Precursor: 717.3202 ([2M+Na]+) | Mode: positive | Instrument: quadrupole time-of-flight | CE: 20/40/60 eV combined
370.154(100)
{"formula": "C18H22FN3O3"}
